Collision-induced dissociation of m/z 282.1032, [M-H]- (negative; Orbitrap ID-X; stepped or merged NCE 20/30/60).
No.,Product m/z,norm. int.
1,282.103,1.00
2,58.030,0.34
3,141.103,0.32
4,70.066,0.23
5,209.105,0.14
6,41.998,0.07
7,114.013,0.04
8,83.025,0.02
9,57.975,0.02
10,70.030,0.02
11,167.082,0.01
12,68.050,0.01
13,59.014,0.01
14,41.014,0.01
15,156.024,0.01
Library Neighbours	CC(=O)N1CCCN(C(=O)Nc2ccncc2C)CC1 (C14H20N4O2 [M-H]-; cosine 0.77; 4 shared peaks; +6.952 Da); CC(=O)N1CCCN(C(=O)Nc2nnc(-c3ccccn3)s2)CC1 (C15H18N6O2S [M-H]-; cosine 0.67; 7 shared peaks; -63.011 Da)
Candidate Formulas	C12H23Cl2NO2 (-0.4 ppm), C11H17N5O2S (+0.6 ppm), C11H14F5N3 (-1.1 ppm), C10H19ClFN3O3 (+2.0 ppm), C8H15F2N5O4 (+4.5 ppm); 10 CHNOPSFCl formulas within 5 ppm
Formula	C11H17N5O2S
Fragments	141.103 C7H13N2O-, 114.013 C3H4N3S-, 70.066 C4H8N-, 58.030 C2H4NO-, 41.998 CNO-
Smiles	CC(=O)N1CCCN(C(=O)Nc2nnc(C)s2)CC1
